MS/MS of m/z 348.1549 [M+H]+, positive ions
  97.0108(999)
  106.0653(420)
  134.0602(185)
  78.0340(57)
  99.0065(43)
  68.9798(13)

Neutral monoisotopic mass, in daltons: 347.1468
Possible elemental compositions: C13H17F4N7 (-1.5 ppm), C18H22FN3OS (+2.5 ppm), C23H19F2N (-2.7 ppm), C13H17N9O3 (+6.3 ppm), C13H25N5O2S2 (+7.7 ppm); 59 CHNOPSFCl formulas within 10 ppm
Formula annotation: C18H22FN3OS
Name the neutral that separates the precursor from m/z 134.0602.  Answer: C10H15FN2S
Structure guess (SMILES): O=C(CCc1ccccn1)NCC1CC(F)CN1Cc1cccs1
What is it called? N-{[(2S,4S)-4-fluoro-1-[(thiophen-2-yl)methyl]pyrrolidin-2-yl]methyl}-3-(pyridin-2-yl)propanamide
Instrument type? Bruker timsTOF Pro 2
Collision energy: 60 eV
Collision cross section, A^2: 179.7
